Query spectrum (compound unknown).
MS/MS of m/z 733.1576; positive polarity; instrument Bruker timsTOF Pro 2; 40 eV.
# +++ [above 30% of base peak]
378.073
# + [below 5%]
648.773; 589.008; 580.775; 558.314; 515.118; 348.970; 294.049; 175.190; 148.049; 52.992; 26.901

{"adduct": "[2M+Na]+", "neutral_mass": "355.0838", "precursor_ion": "C28H34N6NaO12S2+", "fragments": "148.049 C5H7N3NaO+", "formula": "C14H17N3O6S", "rdbe": "8", "groups": "carboxylic acid; methoxy; sulfonamide; benzene ring; pyrazole", "smiles": "c1(C(=O)O)cc(S(=O)(=O)Nc2cc(OC)n(C)n2)ccc1OCC"}
